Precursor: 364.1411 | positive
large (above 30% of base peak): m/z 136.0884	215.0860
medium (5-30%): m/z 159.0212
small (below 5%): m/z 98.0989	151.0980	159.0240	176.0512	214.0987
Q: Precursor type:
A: [M+K]+
Q: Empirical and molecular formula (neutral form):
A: C19H23N3O2
Q: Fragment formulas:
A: 214.0987 C12H17KN+, 159.0212 C8H8KO+, 136.0884 C7H10N3+, 98.0989 C6H12N+
Q: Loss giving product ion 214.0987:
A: C7H6N2O2
Q: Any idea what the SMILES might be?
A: Cn1cc(C2OCCCC2NC(=O)C2CC2c2ccccc2)cn1
Q: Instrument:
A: Bruker timsTOF Pro 2
Q: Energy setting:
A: 40 eV
Q: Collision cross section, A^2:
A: 190.0
